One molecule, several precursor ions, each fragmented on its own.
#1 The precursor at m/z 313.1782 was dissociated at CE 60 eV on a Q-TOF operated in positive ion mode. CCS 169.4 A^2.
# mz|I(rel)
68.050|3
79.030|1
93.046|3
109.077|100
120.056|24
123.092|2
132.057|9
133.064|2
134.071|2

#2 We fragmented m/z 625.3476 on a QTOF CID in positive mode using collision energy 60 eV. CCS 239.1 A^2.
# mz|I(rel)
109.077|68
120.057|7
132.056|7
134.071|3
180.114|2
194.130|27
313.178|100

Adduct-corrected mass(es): 312.1709 from 313.1782 as [M+H]+, 312.1702 from 625.3476 as [2M+H]+.
{"formula": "C16H20N6O", "fragments": "from the [2M+H]+ precursor, 313.178 C16H21N6O+, 194.130 C10H16N3O+, 132.056 C7H6N3+, 120.057 C6H6N3+, 109.077 C6H9N2+", "smiles": "Cc1n[nH]c(C)c1C1COCCN1Cc1cnc2cnccn12", "name": "3-(3,5-dimethyl-1H-pyrazol-4-yl)-4-({imidazo[1,2-a]pyrazin-3-yl}methyl)morpholine"}
